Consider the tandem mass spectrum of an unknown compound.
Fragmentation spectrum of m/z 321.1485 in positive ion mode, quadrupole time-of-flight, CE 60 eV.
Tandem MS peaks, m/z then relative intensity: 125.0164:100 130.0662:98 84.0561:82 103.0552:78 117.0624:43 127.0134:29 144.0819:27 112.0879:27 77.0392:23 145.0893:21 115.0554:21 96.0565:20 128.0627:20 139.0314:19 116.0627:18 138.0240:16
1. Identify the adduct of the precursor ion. [M+H]+
2. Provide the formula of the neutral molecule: C16H21ClN4O
3. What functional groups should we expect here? tertiary amine, benzene ring, morpholine, aryl chloride
4. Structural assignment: n1(CC)nnc(C)c1CN1CCOC(c2ccc(Cl)cc2)C1
5. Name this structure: 2-(4-chlorophenyl)-4-[(1-ethyl-4-methyl-1H-1,2,3-triazol-5-yl)methyl]morpholine
